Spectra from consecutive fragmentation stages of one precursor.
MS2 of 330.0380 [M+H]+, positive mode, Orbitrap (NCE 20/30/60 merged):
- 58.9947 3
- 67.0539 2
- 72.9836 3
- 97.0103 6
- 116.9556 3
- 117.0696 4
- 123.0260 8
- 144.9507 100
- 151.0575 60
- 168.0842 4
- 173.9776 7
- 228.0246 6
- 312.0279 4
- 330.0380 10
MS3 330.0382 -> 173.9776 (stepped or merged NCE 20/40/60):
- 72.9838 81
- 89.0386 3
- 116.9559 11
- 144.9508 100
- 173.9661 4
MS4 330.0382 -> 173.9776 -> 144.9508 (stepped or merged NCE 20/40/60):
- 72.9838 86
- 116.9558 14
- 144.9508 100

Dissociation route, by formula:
C14H17ClNO2S2+ -(C8H12OS)-> C6H5ClNOS+ -(CH3N)-> C5H2ClOS+
FORMULA: C14H16ClNO2S2
SMILES: O=C(NCCC(CCO)c1cccs1)c1ccc(Cl)s1
